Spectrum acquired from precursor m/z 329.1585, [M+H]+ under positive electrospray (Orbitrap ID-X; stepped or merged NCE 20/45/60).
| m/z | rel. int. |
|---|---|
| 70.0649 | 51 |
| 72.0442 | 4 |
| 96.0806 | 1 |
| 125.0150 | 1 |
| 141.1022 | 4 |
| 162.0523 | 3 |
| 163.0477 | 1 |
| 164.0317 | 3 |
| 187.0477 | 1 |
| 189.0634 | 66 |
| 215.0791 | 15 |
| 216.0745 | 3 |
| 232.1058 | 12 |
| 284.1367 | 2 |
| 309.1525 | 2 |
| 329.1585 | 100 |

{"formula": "C15H19F3N4O", "smiles": "O=C1NCCCC1N1CCN(c2ccc(C(F)(F)F)cn2)CC1", "name": "3-{4-[5-(trifluoromethyl)pyridin-2-yl]piperazin-1-yl}piperidin-2-one"}
